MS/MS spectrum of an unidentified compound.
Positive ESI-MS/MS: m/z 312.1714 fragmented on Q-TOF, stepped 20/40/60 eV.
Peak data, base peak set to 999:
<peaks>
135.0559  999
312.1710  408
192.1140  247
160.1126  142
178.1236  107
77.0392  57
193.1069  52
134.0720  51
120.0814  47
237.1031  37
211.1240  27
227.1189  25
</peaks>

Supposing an [M+H]+ ion, M works out to 312.1714 - 1.0073 = 311.1641 Da.
Taking C18H21N3O2 from the 24 candidates at 10 ppm (+2.4 ppm error, RDBE 10).
Working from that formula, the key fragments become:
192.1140 C10H14N3O+, loss of C8H8O
178.1236 C11H16NO+, loss of C7H6N2O
160.1126 C11H14N+, loss of C7H8N2O2
135.0559 C7H7N2O+, loss of C11H15NO
77.0392 C6H5+, loss of C12H17N3O2; phenyl
Substructures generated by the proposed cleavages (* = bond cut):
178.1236 *N1CC(c2ccccc2)OCC1C
135.0559 *C(=O)c1n[nH]c2c1CCC2
77.0392 *c1ccccc1
Conclusion: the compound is CC1COC(c2ccccc2)CN1C(=O)c1n[nH]c2c1CCC2, formula C18H21N3O2.
